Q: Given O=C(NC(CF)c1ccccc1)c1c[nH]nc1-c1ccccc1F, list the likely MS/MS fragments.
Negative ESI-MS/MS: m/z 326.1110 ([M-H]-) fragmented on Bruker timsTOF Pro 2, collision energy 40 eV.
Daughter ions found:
306.1043 4 C18H13FN3O-
286.0997 12 C18H12N3O-
276.0948 6 C17H11FN3-
256.0888 61
228.0819 6
186.0469 9 C10H5FN3-
184.0516 21 C10H6N3O-
183.0565 22 C11H7N2O-
168.0327 5 C10H4N2O-
161.0523 100 C9H6FN2-
141.0465 5 C6H6FN2O-
140.0270 2
133.0449 4
118.0681 3
Ion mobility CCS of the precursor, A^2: 175.6
